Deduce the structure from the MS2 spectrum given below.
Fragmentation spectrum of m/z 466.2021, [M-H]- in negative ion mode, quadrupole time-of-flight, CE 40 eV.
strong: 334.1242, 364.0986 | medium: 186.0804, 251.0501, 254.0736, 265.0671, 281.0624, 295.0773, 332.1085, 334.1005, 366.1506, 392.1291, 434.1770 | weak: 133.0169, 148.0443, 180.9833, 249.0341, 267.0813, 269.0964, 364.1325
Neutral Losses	C5H8O2 (C5H8O2 (Boc group as isobutene + CO2)) to 366.1506
Formula	C22H33N3O6S
Name	tert-butyl 2-{[2-methoxy-5-(piperidine-1-sulfonyl)phenyl]carbamoyl}pyrrolidine-1-carboxylate
Smiles	COc1ccc(S(=O)(=O)N2CCCCC2)cc1NC(=O)C1CCCN1C(=O)OC(C)(C)C
